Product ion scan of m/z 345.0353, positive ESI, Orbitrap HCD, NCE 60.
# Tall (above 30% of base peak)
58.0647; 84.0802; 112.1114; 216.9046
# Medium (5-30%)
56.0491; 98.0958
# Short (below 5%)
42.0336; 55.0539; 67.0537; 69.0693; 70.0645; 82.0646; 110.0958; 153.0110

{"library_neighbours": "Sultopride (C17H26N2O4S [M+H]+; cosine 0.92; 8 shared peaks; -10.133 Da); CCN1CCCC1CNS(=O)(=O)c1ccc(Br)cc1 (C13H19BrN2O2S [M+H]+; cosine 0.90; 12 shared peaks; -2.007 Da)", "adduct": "[M+H]+", "formula": "C14H18BrClN2O", "precursor_ion": "C14H19BrClN2O+", "fragments": "216.9046 C7H3BrClO+, 112.1114 C7H14N+, 84.0802 C5H10N+", "smiles": "CCN1CCCC1CNC(=O)c1cc(Br)ccc1Cl"}
